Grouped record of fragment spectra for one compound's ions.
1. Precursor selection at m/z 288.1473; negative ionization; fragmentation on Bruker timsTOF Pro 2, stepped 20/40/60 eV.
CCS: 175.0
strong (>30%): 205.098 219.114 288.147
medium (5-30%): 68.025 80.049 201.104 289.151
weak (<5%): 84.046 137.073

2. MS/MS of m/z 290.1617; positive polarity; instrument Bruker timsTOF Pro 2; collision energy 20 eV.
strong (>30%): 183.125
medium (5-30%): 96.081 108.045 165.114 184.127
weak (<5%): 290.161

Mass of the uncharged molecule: 289.1546 from 288.1473 as [M-H]-; 289.1544 from 290.1617 as [M+H]+.
Provide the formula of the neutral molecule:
C14H19N5O2
Major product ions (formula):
from the [M+H]+ precursor, 183.125 C8H15N4O+, 165.114 C8H13N4+, 108.045 C6H6NO+, 96.081 C6H10N+
Canonical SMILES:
Cc1cc[nH]c1C(=O)N1CCCC(O)(Cn2ccnn2)C1
Which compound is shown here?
1-(3-methyl-1H-pyrrole-2-carbonyl)-3-[(1H-1,2,3-triazol-1-yl)methyl]piperidin-3-ol
